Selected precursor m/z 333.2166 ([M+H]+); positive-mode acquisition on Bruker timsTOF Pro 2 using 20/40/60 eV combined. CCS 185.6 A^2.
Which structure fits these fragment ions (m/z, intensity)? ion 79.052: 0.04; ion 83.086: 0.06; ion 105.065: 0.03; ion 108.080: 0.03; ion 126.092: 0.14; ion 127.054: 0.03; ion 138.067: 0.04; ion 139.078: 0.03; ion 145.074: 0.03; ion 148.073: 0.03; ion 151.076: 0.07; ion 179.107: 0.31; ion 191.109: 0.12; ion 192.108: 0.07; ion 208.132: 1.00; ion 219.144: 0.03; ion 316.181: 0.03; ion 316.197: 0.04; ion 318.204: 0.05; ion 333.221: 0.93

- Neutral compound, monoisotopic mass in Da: 332.2100
- Formulas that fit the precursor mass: C13H29N6O2P (+1.1 ppm), C17H30F2N2S (-1.4 ppm), C19H28N2O3 (-2.0 ppm), C15H24N8O (+6.1 ppm), C20H26F2N2 (+8.8 ppm); 18 CHNOPSFCl formulas within 10 ppm
- State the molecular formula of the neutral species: C19H28N2O3
- Annotated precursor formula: C19H29N2O3+
- Product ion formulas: 208.132 C12H18NO2+; 179.107 C11H15O2+; 126.092 C7H12NO+
- How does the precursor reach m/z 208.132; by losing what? C7H11NO
- Does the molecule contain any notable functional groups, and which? amide, methoxy, primary amine, benzene ring, pyrrolidine
- Which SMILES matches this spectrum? COc1cc(OC)cc(C2CCN(C(=O)C3CCCC(N)C3)C2)c1
